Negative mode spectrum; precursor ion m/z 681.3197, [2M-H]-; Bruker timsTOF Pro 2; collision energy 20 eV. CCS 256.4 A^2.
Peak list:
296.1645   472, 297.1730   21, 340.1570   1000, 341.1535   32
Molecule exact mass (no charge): 341.1627. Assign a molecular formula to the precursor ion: C40H45N2O8-. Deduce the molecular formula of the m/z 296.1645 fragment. C19H22NO2-. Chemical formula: C20H23NO4. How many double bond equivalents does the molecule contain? 10. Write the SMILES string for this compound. c1cccc(C(C)(CC(=O)NC(C)c2ccccc2OC)C(=O)O)c1.
